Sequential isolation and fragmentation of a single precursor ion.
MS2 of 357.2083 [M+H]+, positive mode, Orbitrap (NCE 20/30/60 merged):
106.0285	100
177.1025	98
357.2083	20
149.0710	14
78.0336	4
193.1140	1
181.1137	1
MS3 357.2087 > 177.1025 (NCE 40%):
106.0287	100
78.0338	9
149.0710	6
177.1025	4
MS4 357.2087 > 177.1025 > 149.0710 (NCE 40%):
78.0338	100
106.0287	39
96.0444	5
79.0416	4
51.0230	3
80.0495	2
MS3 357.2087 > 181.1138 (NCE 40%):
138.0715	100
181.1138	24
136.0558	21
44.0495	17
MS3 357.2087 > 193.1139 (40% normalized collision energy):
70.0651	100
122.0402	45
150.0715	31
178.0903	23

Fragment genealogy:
C20H26FN4O+ -(C10H13FN2)-> C10H13N2O+ -(C2H4)-> C8H9N2O+
C20H26FN4O+ -(C10H12N2O)-> C10H14FN2+
C20H26FN4O+ -(C9H12N2O)-> C11H14FN2+
Formula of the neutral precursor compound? C20H25FN4O. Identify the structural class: Piperazines. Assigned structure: CC(CCN1CCN(c2ccc(F)cc2)CC1)NC(=O)c1cccnc1. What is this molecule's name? Niaprazine.
